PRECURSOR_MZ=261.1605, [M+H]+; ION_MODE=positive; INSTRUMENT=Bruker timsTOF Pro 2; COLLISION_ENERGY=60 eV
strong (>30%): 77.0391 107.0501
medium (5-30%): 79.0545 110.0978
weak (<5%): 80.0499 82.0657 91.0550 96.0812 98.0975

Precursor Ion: C15H21N2O2+
Diagnostic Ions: 91.0550 = benzyl/tropylium, 77.0391 = phenyl
Formula: C15H20N2O2
Groups: amide, phenol, secondary amine, benzene ring, pyrrolidine
Smiles: O=C(Cc1cccc(O)c1)N1CCC2(CCNC2)C1
